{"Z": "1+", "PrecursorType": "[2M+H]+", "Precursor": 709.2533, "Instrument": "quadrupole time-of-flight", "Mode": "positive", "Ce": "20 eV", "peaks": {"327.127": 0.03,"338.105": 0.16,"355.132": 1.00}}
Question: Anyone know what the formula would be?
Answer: C17H15FN6O2
Question: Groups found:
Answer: amide; benzene ring; aryl fluoride
Question: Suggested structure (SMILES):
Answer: c1cc(C(N)=O)ccc1NC(=O)C(C)n1nnc(-c2ccc(F)cc2)n1
Question: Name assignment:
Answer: 4-{2-[5-(4-fluorophenyl)-2H-1,2,3,4-tetrazol-2-yl]propanamido}benzamide
